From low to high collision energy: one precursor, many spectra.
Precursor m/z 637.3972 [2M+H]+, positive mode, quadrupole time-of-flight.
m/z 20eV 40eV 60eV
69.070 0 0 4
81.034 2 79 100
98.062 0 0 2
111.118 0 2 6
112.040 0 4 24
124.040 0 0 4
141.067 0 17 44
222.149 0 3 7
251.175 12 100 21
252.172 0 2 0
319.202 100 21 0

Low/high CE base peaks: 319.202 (C18H27N2O3+) / 81.034 (C5H5O+).
From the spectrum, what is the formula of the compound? C18H26N2O3. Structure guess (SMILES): O=C(NC1CCCCCCC1)C1CC(=O)N(Cc2ccco2)C1.
